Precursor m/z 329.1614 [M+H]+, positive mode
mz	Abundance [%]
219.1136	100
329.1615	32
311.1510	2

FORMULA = C17H20N4O3
FRAGMENTS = 219.1136 C12H15N2O2+
NAME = 6-(2,6-dimethylmorpholin-4-yl)-N-(3-hydroxypyridin-2-yl)pyridine-3-carboxamide
SMILES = CC1CN(c2ccc(C(=O)Nc3ncccc3O)cn2)CC(C)O1
INSTRUMENT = Bruker timsTOF Pro 2
COLLISION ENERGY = 20 eV
CCS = 186.1
